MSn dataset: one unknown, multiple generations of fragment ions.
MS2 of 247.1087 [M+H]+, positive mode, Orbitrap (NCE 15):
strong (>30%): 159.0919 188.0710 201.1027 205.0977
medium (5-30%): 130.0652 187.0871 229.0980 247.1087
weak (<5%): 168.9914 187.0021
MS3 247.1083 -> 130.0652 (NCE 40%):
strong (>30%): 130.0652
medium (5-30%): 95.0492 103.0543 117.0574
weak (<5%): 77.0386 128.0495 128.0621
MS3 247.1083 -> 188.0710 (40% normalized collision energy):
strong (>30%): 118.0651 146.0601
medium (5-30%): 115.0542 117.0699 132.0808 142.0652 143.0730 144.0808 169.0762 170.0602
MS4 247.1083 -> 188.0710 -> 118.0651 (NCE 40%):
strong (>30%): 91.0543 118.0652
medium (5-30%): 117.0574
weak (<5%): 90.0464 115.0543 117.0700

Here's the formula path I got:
C13H15N2O3+ -(C4H7NO3)-> C9H8N+
C13H15N2O3+ -(C2H5NO)-> C11H10NO2+ -(C3H2O2)-> C8H8N+
Chemical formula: C13H14N2O3
Chemotaxonomic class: Amino acids, peptides, and analogues
Tentative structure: CC(=O)NC(Cc1c[nH]c2ccccc12)C(=O)O
Known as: N-Acetyl-L-tryptophan
